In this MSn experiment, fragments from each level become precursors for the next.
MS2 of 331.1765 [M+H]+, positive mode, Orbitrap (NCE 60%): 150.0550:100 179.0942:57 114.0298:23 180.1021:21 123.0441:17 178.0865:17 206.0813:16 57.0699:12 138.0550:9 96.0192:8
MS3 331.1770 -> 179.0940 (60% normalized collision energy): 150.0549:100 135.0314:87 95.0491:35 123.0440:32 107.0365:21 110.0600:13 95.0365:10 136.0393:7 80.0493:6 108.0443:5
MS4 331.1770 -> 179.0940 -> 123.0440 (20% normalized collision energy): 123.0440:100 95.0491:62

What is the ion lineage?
C17H23N4O3+ -(C7H10N3O)-> C10H13NO2+ -(C3H6N)-> C7H7O2+
Suggest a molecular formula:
C17H22N4O3
Annotation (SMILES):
COc1ccc2c(c1)N(C(=O)c1ncn(C(C)(C)C)n1)CC(C)O2
